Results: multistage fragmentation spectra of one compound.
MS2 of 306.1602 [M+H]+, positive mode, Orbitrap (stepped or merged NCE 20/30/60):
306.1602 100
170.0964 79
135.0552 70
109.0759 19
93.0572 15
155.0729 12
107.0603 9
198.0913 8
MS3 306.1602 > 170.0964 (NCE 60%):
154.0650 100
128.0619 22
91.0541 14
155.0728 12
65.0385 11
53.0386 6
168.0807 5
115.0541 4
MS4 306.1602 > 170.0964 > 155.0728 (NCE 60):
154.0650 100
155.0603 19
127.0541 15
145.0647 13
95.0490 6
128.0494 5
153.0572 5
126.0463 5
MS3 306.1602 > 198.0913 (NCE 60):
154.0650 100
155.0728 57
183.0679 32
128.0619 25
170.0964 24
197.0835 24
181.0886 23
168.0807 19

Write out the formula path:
C19H20N3O+ -(C7H8N2O)-> C12H12N+ -(CH3)-> C11H9N+
C19H20N3O+ -(C6H8N2)-> C13H12NO+
- From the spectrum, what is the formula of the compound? C19H19N3O
- Enter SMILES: c1(CC(=O)NCc2ccncc2)cccn1-c1ccc(C)cc1
- Any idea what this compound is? 2-[1-(4-METHYLPHENYL)-1H-PYRROL-2-YL]-N-[(PYRIDIN-4-YL)METHYL]ACETAMIDE
